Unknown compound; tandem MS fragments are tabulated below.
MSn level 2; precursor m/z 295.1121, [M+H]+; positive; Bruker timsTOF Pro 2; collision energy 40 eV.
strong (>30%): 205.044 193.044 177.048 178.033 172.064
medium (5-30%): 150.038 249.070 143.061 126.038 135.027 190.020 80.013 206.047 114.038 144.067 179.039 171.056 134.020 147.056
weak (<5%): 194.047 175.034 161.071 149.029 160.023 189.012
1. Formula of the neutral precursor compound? C14H18N2O3S
2. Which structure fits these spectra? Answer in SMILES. n1(CC(O)COCC)nc(-c2ccc(C)s2)ccc1=O
